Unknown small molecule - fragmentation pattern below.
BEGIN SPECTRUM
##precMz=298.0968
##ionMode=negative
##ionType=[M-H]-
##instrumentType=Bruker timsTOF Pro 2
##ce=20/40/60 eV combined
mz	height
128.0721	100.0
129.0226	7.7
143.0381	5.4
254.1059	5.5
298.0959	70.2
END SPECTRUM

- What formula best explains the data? C13H18ClN3O3
- Please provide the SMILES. Cc1nn(CC(=O)NC2(C(=O)O)CCCC2)c(C)c1Cl
